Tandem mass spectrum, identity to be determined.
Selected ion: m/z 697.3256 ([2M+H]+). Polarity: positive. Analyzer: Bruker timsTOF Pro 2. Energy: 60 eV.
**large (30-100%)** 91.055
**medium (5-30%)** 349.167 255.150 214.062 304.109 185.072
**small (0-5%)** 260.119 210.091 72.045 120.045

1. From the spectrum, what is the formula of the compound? C20H20N4O2
2. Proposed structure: CN(C)C(=O)c1ccc(NC(=O)c2cnn(Cc3ccccc3)c2)cc1
